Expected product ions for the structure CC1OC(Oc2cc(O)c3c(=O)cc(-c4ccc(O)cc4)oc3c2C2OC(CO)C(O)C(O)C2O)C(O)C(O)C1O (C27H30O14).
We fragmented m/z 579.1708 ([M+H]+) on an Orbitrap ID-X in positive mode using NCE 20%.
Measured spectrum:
* peak_mz: 283.0622, int: 2
* peak_mz: 313.0710, int: 27, assignment: C17H13O6+
* peak_mz: 337.0708, int: 41, assignment: C19H13O6+
* peak_mz: 363.0870, int: 2, assignment: C21H15O6+
* peak_mz: 381.0972, int: 100, assignment: C21H17O7+
* peak_mz: 399.1076, int: 57, assignment: C21H19O8+
* peak_mz: 415.1034, int: 3, assignment: C21H19O9+
* peak_mz: 417.1182, int: 83, assignment: C21H21O9+
* peak_mz: 433.1130, int: 9, assignment: C21H21O10+
* peak_mz: 475.1238, int: 3, assignment: C23H23O11+
* peak_mz: 499.1228, int: 2, assignment: C25H23O11+
* peak_mz: 543.1474, int: 4, assignment: C27H27O12+
* peak_mz: 561.1601, int: 4, assignment: C27H29O13+
* peak_mz: 579.1693, int: 5, assignment: C27H31O14+
